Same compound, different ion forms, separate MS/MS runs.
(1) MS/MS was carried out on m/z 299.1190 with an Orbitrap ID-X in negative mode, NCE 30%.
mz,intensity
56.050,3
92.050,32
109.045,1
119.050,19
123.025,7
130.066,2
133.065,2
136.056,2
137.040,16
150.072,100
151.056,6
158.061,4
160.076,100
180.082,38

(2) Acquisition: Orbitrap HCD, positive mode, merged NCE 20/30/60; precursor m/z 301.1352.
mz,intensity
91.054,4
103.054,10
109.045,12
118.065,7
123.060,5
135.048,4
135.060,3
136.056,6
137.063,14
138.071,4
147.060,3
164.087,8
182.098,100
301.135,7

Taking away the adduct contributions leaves 300.1263 from 299.1190 as [M-H]-, 300.1279 from 301.1352 as [M+H]+.
{"formula": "C17H17FN2O2", "fragments": "from the [M+H]+ precursor, 182.098 C10H13FNO+; 164.087 C10H11FN+; 137.063 C8H8FN+; 109.045 C7H6F+; 103.054 C8H7+", "smiles": "O=C(Nc1ccccc1)N1CCOC(c2ccc(F)cc2)C1"}
